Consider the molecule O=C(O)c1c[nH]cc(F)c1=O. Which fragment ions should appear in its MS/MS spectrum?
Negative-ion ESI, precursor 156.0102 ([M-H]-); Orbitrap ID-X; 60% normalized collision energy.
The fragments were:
major (over 30%):
41.0029	50.0032	65.0028	65.9980	112.0199
moderate (5 to 30%):
64.0188	92.0137
minor (up to 5%):
70.0094
